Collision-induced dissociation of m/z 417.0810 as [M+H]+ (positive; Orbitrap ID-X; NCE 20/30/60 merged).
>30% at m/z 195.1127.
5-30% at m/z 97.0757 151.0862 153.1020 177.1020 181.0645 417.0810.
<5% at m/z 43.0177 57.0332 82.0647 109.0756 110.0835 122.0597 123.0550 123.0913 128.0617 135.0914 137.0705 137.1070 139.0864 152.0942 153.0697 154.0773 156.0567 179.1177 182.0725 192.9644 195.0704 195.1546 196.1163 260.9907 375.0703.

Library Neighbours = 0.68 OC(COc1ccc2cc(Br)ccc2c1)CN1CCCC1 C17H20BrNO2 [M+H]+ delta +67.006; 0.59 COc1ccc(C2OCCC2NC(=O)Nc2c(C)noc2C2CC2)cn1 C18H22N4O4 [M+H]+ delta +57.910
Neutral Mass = 416.0736
Formula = C20H21BrN2O3
Fragments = 195.1127 C10H15N2O2+; 151.0862 C8H11N2O+; 97.0757 C5H9N2+
Groups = ketone; alcohol; benzene ring; pyrazole; aryl bromide
Smiles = c12ccc(Br)cc1ccc(OCC(O)Cn1nc(C)c(C(C)=O)c1C)c2
